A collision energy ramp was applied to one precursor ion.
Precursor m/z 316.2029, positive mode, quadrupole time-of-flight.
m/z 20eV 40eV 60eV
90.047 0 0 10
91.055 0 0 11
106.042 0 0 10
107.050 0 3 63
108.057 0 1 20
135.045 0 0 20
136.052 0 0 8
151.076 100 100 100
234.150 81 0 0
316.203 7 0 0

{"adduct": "[M+H]+", "fragments": "234.150 C14H20NO2+; 151.076 C9H11O2+; 135.045 C8H7O2+; 107.050 C7H7O+; 91.055 C7H7+; 90.047 C7H6+", "formula": "C18H25N3O2", "smiles": "C(c1ccc(OC)c(OC)c1)N1CCCC1Cn1ccnc1C"}
